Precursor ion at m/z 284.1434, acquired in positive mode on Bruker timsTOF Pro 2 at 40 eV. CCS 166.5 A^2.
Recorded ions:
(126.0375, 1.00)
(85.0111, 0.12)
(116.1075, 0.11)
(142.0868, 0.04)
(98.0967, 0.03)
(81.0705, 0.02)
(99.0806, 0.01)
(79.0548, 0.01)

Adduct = [M+H]+
Formula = C13H21N3O2S
Groups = alcohol, urea, piperidine, thiazole
Smiles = Cc1nc(C(C)NC(=O)N2CCC(CO)CC2)cs1
